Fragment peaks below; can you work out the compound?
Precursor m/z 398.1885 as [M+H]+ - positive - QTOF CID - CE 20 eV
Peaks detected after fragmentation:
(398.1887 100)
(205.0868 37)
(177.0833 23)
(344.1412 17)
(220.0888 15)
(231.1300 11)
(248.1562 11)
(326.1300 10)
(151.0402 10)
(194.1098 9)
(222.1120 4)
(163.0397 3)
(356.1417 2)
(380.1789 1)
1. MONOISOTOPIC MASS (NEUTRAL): 397.1802
2. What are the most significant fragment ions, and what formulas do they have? 344.1412 C18H19FN3O3+, 326.1300 C18H17FN3O2+, 220.0888 C11H11FN3O+, 205.0868 C12H13O3+, 177.0833 C10H10FN2+
3. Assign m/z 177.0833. C10H10FN2+
4. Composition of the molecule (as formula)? C22H24FN3O3
5. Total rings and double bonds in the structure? 12
6. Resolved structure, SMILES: COc1ccc(C(=O)NCCc2nc3c(F)cccc3n2C)c(OCC2CC2)c1
